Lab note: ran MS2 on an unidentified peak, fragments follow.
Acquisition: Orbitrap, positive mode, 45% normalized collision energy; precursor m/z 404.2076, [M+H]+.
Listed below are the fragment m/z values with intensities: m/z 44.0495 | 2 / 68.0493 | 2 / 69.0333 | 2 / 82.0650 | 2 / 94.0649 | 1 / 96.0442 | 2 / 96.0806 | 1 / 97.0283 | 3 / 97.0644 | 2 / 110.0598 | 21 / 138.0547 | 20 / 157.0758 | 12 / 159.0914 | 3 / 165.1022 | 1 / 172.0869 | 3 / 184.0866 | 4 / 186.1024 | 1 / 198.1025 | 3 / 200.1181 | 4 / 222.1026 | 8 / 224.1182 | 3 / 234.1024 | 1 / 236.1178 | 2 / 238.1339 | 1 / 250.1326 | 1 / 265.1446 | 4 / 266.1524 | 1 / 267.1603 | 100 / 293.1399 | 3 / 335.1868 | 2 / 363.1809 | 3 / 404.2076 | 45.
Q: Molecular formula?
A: C23H25N5O2
Q: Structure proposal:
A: Cc1noc(C)c1CC(=O)N1CC2CN(c3ccc(-c4ccccc4)nn3)CC2C1
